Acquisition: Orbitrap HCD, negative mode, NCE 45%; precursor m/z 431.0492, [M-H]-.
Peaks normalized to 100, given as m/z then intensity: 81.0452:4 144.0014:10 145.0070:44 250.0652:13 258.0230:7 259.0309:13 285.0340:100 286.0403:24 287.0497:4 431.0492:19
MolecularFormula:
C18H14ClFN6O2S
Enter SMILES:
Cn1cc(S(=O)(=O)Nc2nc3ccccc3nc2Nc2ccc(F)c(Cl)c2)cn1
